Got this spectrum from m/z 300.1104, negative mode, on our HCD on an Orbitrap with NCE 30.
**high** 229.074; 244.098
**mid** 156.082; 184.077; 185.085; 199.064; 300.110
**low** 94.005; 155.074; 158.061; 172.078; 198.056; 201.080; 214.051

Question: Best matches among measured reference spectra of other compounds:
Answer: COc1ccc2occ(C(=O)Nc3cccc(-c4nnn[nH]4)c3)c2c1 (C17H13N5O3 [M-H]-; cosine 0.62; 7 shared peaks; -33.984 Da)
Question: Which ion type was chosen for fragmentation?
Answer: [M-H]-
Question: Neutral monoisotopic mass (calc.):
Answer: 301.1175
Question: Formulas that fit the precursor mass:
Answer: C13H23Cl2F2N (+0.4 ppm), C14H15N5O3 (+0.6 ppm), C11H16FN5O4 (-3.2 ppm), C10H19F3N3O2P (+3.2 ppm), C12H20N3O4P (-4.9 ppm); 16 CHNOPSFCl formulas within 5 ppm
Question: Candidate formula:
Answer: C14H15N5O3
Question: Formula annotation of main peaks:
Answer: 199.064 C12H9NO2-; 185.085 C12H11NO-; 184.077 C12H10NO-
Question: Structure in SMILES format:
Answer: COC(=O)C1=C(C)Nc2nnnn2C1c1cccc(OC)c1
Question: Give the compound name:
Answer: methyl 7-(3-methoxyphenyl)-5-methyl-4,7-dihydrotetrazolo[1,5-a]pyrimidine-6-carboxylate
